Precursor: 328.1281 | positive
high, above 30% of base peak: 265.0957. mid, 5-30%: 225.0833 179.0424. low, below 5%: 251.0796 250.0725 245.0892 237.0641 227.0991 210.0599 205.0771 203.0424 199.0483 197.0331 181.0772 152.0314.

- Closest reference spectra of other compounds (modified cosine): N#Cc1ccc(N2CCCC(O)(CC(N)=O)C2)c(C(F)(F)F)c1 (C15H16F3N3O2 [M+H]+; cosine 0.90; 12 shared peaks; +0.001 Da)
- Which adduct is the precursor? [M+H]+
- Exact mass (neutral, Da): 327.1195
- Possible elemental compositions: C12H18ClN7O2 (-0.7 ppm), C10H22FN5O2S2 (+2.8 ppm), C15H16F3N3O2 (+4.2 ppm); 51 CHNOPSFCl formulas within 10 ppm
- Formula: C15H16F3N3O2
- Determine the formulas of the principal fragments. 265.0957 C14H12F3N2+; 245.0892 C11H12F3N2O+; 210.0599 C10H8F2N2O+
- Any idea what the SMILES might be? N#Cc1cc(N2CCCC(O)(CC(N)=O)C2)ccc1C(F)(F)F
- Name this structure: 2-{1-[3-cyano-4-(trifluoromethyl)phenyl]-3-hydroxypiperidin-3-yl}acetamide
- Instrument: Bruker timsTOF Pro 2
- Which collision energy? 40 eV
